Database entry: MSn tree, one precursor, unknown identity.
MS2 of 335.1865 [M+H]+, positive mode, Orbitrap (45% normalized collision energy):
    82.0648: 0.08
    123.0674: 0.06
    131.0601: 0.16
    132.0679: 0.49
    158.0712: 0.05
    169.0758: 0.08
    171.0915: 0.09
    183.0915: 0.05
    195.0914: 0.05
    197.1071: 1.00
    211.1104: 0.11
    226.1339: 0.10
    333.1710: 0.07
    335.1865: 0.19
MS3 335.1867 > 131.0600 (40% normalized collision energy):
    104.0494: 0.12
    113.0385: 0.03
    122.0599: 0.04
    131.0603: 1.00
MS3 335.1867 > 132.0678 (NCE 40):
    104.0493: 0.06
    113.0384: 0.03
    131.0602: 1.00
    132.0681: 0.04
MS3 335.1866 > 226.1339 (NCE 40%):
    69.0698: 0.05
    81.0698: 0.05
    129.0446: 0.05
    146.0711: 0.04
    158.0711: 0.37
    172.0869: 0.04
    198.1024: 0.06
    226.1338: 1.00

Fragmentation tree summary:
C20H23N4O+ -(C12H16N2O)-> C8H7N2+
C20H23N4O+ -(C12H15N2O)-> C8H8N2+
C20H23N4O+ -(C6H7NO)-> C14H16N3+
1. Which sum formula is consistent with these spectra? C20H22N4O
2. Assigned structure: N1(Cc2ccn(C)c(=O)c2)CCC(c2ccc3cccnc3n2)CC1
